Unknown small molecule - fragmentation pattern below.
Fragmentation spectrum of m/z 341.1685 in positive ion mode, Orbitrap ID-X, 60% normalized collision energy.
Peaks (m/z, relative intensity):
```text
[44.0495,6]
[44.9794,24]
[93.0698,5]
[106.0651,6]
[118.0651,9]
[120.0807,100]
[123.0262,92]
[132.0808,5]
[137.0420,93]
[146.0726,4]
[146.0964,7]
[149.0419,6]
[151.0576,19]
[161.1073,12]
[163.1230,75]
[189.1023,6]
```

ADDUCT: [M+H]+
FORMULA: C20H24N2OS
GROUPS: amide, aniline nitrogen, thioether, benzene ring, piperazine
SMILES: Cc1ccc(SCCC(=O)N2CCN(c3ccccc3)CC2)cc1
